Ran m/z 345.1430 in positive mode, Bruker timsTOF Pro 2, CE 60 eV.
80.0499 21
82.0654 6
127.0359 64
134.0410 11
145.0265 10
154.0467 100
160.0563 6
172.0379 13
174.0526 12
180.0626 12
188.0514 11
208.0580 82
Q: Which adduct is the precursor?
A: [M+H]+
Q: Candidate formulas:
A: C11H23ClF2N6S (-1.2 ppm), C17H23F2O3P (+1.3 ppm), C16H19F3N2O3 (+2.8 ppm), C16H22ClF5 (+7.9 ppm); 72 CHNOPSFCl formulas within 10 ppm
Q: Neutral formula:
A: C16H19F3N2O3
Q: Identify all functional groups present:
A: lactam, alcohol, tertiary amine, benzene ring, pyrrolidine, trifluoromethyl
Q: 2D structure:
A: O=C1C(N2CC(O)CC2CO)CCN1c1ccccc1C(F)(F)F
